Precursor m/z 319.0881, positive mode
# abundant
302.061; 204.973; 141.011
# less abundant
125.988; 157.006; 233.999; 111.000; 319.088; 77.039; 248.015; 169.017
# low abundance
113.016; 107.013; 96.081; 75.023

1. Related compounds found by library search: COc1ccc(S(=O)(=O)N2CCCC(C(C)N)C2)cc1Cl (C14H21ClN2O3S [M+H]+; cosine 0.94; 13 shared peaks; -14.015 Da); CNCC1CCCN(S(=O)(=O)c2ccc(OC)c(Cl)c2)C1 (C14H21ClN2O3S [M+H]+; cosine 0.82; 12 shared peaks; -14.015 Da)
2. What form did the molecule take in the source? [M+H]+
3. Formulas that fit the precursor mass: C13H19ClN2O3S (+1.0 ppm), C11H18N4O3S2 (-3.8 ppm), C12H8F2N8O (+6.0 ppm); 75 CHNOPSFCl formulas within 10 ppm
4. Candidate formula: C13H19ClN2O3S
5. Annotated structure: COc1ccc(S(=O)(=O)N2CCC(N)CC2C)cc1Cl
6. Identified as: 1-(3-chloro-4-methoxybenzenesulfonyl)-2-methylpiperidin-4-amine
7. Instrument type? Bruker timsTOF Pro 2
8. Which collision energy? stepped 20/40/60 eV
9. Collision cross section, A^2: 174.9
